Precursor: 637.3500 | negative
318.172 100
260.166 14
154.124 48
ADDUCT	[2M-H]-
FORMULA	C18H25NO4
PRECURSOR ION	C36H49N2O8-
FRAGMENTS	318.172 C18H24NO4-, 260.166 C16H22NO2-, 154.124 C9H16NO-
SMILES	CN(Cc1ccc(OCC(=O)O)cc1)C(=O)C1CCCCCC1
INSTRUMENT	Bruker timsTOF Pro 2
COLLISION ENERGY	stepped 20/40/60 eV
CCS	255.6
